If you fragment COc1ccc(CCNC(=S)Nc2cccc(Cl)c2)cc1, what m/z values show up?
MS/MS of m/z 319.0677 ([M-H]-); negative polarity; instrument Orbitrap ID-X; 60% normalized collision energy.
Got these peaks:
|| peak_mz || height || ion ||
|| 57.9751 || 13 || CNS- ||
|| 126.0108 || 100 ||  ||
|| 151.0059 || 8 ||  ||
